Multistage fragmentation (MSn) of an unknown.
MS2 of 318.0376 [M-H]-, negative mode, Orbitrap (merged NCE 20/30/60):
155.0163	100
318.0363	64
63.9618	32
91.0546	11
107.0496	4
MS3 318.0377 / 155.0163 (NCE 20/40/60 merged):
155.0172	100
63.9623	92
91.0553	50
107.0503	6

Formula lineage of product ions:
C14H12N3O2S2-, minus C7H5N3S gives C7H7O2S-
Molecular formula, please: C14H13N3O2S2
Can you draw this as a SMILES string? Cc1ccc(S(=O)(=O)Nc2c(C)ccc3nsnc23)cc1
